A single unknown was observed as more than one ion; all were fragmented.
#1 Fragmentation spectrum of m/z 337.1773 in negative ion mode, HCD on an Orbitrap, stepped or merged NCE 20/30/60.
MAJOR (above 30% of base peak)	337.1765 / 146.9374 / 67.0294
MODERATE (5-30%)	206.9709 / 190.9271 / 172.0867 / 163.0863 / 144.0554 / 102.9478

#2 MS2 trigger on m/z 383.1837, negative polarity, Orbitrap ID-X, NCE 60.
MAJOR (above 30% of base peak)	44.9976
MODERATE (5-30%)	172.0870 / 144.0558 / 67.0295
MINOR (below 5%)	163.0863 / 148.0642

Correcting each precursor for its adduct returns 338.1846 from 337.1773 as [M-H]-; 338.1855 from 383.1837 as [M+HCOO]-.
Formula: C18H22N6O
Fragments: from the [M-H]- precursor, 144.0554 C8H6N3-; 67.0294 C3H3N2-
Smiles: Cc1nn(C)c(C)c1CCC(=O)NCc1ccc(-n2ccnc2)nc1
